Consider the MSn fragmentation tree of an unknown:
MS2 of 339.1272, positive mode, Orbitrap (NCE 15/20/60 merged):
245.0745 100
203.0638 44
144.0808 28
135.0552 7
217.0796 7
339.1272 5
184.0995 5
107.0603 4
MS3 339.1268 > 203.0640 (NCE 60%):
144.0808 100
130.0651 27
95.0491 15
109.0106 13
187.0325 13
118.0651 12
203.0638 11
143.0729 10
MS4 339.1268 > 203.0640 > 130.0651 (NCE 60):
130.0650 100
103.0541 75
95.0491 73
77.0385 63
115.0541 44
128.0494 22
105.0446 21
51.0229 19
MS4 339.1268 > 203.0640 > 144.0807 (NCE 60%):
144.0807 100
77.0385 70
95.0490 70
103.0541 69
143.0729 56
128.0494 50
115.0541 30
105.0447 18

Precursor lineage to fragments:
C18H19N4OS+ -(C7H8N2O)-> C11H11N2S+ -(CHNS)-> C10H10N+
ADDUCT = [M+H]+
FORMULA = C18H18N4OS
SMILES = c1(-n2c(SCC(=O)Nc3ccccn3)nc(C)c2C)ccccc1
